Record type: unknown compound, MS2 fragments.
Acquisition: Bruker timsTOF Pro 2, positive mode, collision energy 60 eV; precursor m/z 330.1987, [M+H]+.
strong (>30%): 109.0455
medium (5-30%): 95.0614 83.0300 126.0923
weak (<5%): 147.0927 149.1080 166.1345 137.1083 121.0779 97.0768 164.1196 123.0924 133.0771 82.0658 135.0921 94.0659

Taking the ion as [M+H]+, the neutral mass is 330.1987 - 1.0073 = 329.1914 Da.
Accurate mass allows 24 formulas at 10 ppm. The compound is C19H24FN3O (+3.3 ppm, 9 rings plus double bonds).
MS2 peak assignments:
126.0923 C7H12NO+, loss of C12H13FN2
109.0455 C7H6F+, loss of C12H19N3O; fluorobenzyl
Annotation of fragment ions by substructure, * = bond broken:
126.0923 *C1CCN(C(=O)C(*)C)C1
109.0455 *Cc1cccc(F)c1
This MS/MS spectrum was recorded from CC(Cc1cccc(F)c1)C(=O)N1CCC(Cc2cnn(C)c2)C1, which has the formula C19H24FN3O.
